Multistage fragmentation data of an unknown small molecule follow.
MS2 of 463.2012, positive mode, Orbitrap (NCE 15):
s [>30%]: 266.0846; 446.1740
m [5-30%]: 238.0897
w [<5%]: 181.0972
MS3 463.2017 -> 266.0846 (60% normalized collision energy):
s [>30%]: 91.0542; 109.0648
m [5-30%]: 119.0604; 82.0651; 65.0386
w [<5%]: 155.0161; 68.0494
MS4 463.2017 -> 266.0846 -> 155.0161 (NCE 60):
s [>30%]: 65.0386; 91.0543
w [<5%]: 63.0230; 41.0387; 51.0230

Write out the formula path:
C22H31N4O5S+ -(C9H15N3O2)-> C13H16NO3S+ -(C6H9NO)-> C7H7O2S+
Q: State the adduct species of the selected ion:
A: [M+NH4]+
Q: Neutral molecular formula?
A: C22H27N3O5S
Q: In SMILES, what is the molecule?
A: c1cc(NC(=O)C2CCN(S(=O)(=O)c3ccc(C)cc3)CC2)ccc1NC(=O)OCC
